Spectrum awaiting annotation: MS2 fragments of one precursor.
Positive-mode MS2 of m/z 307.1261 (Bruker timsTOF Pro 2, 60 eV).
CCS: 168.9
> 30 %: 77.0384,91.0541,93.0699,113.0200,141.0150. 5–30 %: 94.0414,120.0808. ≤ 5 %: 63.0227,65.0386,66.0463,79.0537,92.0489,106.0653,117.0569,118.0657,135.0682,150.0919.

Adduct [M+H]+ -> M = 307.1261 - 1.0073 = 306.1188 Da
Accurate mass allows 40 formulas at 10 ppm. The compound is C16H16F2N2O2 (+2.7 ppm, 9 rings plus double bonds).
The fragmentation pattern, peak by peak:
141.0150 C7H3F2O+, loss of C9H14N2O
120.0808 C8H10N+, loss of C8H7F2NO2
113.0200 C6H3F2+, loss of C10H14N2O2
91.0541 C7H7+, loss of C9H10F2N2O2
77.0384 C6H5+, loss of C10H12F2N2O2; phenyl
Substructures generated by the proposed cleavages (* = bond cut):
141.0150 *C(=O)c1ccc(F)cc1F
120.0808 *Cc1ncc(C)c(*)c1C
113.0200 *c1ccc(F)cc1F
This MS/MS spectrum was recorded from COc1c(C)cnc(CNC(=O)c2ccc(F)cc2F)c1C, which has the formula C16H16F2N2O2.
